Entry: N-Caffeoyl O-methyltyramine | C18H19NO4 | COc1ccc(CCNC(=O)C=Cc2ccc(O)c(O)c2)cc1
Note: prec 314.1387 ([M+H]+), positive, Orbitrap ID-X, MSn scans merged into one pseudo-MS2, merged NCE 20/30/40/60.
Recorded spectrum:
63.0228 21
77.0385 13
79.0541 15
89.0384 100
91.0541 13
95.0490 8
103.0541 11
105.0697 18
117.0334 34
135.0439 32
135.0803 34
145.0283 28
152.1069 6
163.0389 68
314.1388 7
